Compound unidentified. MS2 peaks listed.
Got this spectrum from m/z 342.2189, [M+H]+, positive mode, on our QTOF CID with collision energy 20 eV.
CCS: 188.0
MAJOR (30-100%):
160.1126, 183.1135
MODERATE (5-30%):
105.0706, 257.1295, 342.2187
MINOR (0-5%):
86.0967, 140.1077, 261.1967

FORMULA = C20H27N3O2
SMILES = C#CCN(Cc1ccc(C)cc1)C(=O)NCCC(=O)N1CCCCC1
